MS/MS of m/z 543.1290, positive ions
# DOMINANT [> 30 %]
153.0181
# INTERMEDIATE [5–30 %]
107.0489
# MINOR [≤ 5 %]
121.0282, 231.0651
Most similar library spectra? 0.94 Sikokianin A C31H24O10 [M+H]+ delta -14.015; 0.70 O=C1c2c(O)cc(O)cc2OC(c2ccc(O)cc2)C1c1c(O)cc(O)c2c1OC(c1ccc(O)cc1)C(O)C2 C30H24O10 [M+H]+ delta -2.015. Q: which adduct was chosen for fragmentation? [M+H]+. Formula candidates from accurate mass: C24H21ClF2N8OS (+0.3 ppm), C30H22O10 (+0.8 ppm), C17H28F5N4O4PS2 (+1.4 ppm), C18H25F2N4O11P (-1.5 ppm); 337 CHNOPSFCl formulas within 5 ppm. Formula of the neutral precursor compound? C30H22O10. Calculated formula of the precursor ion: C30H23O10+. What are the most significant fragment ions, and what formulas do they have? 231.0651 C13H11O4+; 153.0181 C7H5O4+; 121.0282 C7H5O2+; 107.0489 C7H7O+. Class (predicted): Biflavonoids and polyflavonoids. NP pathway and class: Shikimates and Phenylpropanoids > Flavonoids. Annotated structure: O=C1c2c(O)cc(O)cc2OC(c2ccc(O)cc2)C1C1C(=O)c2c(O)cc(O)cc2OC1c1ccc(O)cc1. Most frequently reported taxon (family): Thymelaeaceae. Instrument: Orbitrap ID-X. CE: NCE 60.
